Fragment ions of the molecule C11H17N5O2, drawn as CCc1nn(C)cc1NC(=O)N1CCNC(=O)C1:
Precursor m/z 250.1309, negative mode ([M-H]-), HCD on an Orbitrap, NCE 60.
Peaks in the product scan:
Minor [0-5%]: 67.0296 [C3H3N2-]; 95.0247 [C4H3N2O-]
Intermediate [5-30%]: 97.0401 [C4H5N2O-]; 99.0559 [C4H7N2O-]
Dominant [30-100%]: 41.9981 [CNO-]; 70.0293 [C3H4NO-]
